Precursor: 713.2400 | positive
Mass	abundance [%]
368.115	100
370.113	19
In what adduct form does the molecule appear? [2M+Na]+. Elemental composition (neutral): C18H20ClN3O2. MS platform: Bruker timsTOF Pro 2. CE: 40 eV. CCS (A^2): 255.0.
